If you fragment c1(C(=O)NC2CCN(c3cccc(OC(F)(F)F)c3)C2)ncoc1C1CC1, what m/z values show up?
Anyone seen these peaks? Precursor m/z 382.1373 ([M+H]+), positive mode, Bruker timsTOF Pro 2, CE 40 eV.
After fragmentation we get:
          m/z intensity [%]    Annotation
=========================================
      80.0504             7
     108.0449            32       C6H6NO+
     136.0399            49
     188.0323            17     C8H5F3NO+
     190.0481            16     C8H7F3NO+
     202.0481             6     C9H7F3NO+
     228.0638             9    C11H9F3NO+
     230.0795           100   C11H11F3NO+
